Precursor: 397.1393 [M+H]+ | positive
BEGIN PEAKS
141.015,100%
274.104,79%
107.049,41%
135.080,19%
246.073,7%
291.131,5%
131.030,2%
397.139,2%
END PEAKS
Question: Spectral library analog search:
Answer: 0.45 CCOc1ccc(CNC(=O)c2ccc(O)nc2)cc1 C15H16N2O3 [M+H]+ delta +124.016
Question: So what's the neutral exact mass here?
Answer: 396.1319
Question: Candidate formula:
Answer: C19H22F2N2O3S
Question: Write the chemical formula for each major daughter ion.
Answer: 291.131 C16H17F2N2O+; 274.104 C16H14F2NO+; 246.073 C14H10F2NO+; 141.015 C7H3F2O+
Question: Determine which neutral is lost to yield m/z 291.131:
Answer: C3H6O2S
Question: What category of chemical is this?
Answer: Benzene and substituted derivatives / Anilides
Question: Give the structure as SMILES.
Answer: CC(CNS(=O)(=O)C(C)C)c1ccc(NC(=O)c2cc(F)cc(F)c2)cc1
Question: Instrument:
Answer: Orbitrap ID-X
Question: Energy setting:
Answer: merged NCE 20/30/60
